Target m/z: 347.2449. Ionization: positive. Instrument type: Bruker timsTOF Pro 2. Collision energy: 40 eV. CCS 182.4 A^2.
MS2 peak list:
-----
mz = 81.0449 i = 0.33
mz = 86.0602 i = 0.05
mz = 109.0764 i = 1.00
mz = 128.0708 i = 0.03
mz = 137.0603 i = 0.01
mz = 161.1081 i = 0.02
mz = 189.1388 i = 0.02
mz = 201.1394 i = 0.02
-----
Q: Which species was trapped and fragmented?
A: [M+H]+
Q: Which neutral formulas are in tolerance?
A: C19H30N4O2 (+2.2 ppm), C9H28F2N10O2 (+3.3 ppm), C14H28F2N8 (-8.3 ppm); 18 CHNOPSFCl formulas within 10 ppm
Q: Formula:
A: C19H30N4O2
Q: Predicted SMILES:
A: C=C(C)C1OCCC1C(=O)N1CCCN(Cc2cnn(CC)c2)CC1
